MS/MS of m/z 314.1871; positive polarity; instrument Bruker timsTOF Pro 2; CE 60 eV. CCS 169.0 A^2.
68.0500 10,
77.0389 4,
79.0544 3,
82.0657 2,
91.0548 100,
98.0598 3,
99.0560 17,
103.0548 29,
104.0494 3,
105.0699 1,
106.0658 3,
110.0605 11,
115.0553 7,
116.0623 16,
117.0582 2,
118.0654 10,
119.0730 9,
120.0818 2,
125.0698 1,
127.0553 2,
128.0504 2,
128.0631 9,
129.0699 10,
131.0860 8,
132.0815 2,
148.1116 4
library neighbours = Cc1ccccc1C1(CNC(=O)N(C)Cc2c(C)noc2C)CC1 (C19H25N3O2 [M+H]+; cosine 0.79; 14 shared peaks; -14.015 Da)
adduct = [M+H]+
candidate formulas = C10H25ClFN7O (+1.6 ppm), C18H23N3O2 (+2.5 ppm), C10H28ClN7S (-5.5 ppm), C14H29ClFNO3 (-6.9 ppm), C15H24F5N (-9.8 ppm); 25 CHNOPSFCl formulas within 10 ppm
formula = C18H23N3O2
fragments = 103.0548 C8H7+, 99.0560 C4H7N2O+, 91.0548 C7H7+
name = 1-[(3,5-dimethyl-1,2-oxazol-4-yl)methyl]-1-methyl-3-[(1-phenylcyclopropyl)methyl]urea
smiles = Cc1noc(C)c1CN(C)C(=O)NCC1(c2ccccc2)CC1
